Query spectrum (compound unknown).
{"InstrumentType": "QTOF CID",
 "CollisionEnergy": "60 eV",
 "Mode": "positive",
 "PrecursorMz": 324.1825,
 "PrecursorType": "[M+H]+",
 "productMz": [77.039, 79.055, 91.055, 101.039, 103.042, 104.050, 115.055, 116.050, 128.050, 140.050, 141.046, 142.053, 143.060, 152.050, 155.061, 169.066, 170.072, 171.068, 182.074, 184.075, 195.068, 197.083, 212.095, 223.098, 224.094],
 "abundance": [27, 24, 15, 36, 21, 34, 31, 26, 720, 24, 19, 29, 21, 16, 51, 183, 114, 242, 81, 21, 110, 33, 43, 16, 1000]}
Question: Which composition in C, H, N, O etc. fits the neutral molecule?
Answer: C18H21N5O
Question: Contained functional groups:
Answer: methoxy, aniline nitrogen, benzene ring, piperidine, pyrimidine
Question: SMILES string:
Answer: COC1CCN(c2cc(-c3ccccc3)nc3ncnn23)C(C)C1
